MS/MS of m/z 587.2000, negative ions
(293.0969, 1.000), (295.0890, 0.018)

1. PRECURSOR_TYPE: [2M-H]-
2. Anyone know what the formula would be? C14H18N2O3S
3. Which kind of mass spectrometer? Bruker timsTOF Pro 2
4. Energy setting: 20 eV
5. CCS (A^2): 234.8
